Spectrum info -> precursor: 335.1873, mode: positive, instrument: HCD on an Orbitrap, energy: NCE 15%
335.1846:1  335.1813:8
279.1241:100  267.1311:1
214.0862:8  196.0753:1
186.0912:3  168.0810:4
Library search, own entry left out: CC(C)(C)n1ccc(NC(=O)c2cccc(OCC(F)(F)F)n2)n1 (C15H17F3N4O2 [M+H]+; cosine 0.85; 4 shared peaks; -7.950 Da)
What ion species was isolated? [M+H]+
Formulas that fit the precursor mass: C17H31FOS2 (0.0 ppm), C20H22N4O (+2.0 ppm), C18H27N2O2P (-3.0 ppm), C12H26N6O3S (+3.9 ppm); 18 CHNOPSFCl formulas within 5 ppm
Candidate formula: C20H22N4O
Major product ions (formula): 279.1241 C16H15N4O+; 168.0810 C12H10N+
Proposed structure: c12ccccc1nc(C(=O)Nc1ccnn1C(C)(C)C)c(C1CC1)c2
